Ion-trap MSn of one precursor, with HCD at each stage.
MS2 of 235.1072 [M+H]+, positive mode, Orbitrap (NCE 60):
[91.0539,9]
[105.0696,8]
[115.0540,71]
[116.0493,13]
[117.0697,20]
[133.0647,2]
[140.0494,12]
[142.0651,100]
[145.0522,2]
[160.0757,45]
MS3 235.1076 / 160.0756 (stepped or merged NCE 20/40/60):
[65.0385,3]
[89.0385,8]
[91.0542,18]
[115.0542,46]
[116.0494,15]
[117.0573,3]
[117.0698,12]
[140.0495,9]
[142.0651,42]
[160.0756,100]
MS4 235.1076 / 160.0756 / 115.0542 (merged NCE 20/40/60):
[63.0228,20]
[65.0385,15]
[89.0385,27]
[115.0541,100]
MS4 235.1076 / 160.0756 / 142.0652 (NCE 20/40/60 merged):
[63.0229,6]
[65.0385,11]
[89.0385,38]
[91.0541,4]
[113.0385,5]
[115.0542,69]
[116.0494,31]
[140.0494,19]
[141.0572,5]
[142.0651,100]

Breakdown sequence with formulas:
C12H15N2O3+, minus C2H5NO2 gives C10H10NO+, minus CH3NO gives C9H7+
C12H15N2O3+, minus C2H5NO2 gives C10H10NO+, minus H2O gives C10H8N+
formula: C12H14N2O3
smiles: O=C(O)CNC(=O)N1CCc2ccccc2C1
name: 2-[(1,2,3,4-tetrahydroisoquinoline-2-carbonyl)amino]acetic acid
